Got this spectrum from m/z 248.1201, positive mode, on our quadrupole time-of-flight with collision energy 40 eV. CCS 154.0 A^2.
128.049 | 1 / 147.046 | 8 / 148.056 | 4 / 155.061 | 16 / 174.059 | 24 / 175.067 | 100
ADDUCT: [M+H]+
CANDIDATE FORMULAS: C10H15F2N3O2 (-1.7 ppm), C5H16ClF2N7 (+1.8 ppm), C13H14FN3O (+3.0 ppm), C12H19ClFNO (-4.4 ppm), C13H17N3S (-6.0 ppm); 11 CHNOPSFCl formulas within 10 ppm
FORMULA: C13H14FN3O
SMILES: CN(C)C(=O)CNc1ccnc2cc(F)ccc12
